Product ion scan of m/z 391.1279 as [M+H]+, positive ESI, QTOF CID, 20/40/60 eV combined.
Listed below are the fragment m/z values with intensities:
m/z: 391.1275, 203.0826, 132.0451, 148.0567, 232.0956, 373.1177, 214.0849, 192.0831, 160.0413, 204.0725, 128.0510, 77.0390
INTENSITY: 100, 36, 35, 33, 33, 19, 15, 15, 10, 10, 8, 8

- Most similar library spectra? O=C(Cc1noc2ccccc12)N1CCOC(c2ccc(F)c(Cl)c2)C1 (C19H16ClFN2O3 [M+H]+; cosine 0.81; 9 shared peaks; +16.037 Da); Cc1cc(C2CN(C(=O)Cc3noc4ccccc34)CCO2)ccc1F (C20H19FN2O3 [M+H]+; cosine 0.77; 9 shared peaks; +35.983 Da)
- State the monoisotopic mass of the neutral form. 390.1191
- Possible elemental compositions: C22H24ClFOS (-3.6 ppm), C20H17F3N2O3 (+3.8 ppm), C17H24FO7P (-9.6 ppm); 154 CHNOPSFCl formulas within 10 ppm
- Deduce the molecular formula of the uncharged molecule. C20H17F3N2O3
- Precursor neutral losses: H2O (water) to 373.1177
- Characteristic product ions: 77.0390 = phenyl
- Which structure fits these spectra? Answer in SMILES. C1CN(C(=O)Cc2noc3ccccc23)CC(c2ccccc2C(F)(F)F)O1
